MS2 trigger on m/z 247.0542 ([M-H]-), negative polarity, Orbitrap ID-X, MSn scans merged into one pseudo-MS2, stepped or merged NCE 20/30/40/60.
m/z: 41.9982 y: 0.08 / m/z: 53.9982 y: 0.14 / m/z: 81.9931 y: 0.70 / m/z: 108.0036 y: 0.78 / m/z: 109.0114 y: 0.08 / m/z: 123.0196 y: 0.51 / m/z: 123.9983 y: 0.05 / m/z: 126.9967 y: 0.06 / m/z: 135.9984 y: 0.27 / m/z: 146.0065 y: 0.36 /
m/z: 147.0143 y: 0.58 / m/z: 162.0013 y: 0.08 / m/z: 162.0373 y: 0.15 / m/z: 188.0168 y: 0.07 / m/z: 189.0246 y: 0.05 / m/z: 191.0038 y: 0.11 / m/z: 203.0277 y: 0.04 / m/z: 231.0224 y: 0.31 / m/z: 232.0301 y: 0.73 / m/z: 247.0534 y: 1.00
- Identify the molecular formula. C12H12N2O2S
- What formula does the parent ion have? C12H11N2O2S-
- Main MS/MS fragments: 232.0301 C11H8N2O2S-; 123.0196 C5H3N2O2-; 108.0036 C6H4S-
- Which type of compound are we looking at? Organic oxygen compounds > Organooxygen compounds > Carbonyl compounds
- Canonical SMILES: O=c1[nH]c(C)c(C(=O)c2ccc(SC)cc2)[nH]1
- Name: Enoximone
